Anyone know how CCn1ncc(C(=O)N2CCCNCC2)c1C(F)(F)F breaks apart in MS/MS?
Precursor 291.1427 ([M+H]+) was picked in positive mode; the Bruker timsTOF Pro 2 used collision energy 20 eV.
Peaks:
- Tall (30-100%): 191.043 [C7H6F3N2O+], 248.100 [C10H13F3N3O+], 271.137 [C12H17F2N4O+], 291.143 [C12H18F3N4O+]
- Short (0-5%): 99.093 [C5H11N2+], 223.099 [C10H12FN4O+], 231.125 [C12H15N4O+], 251.132 [C12H16FN4O+]
CCS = 163.8
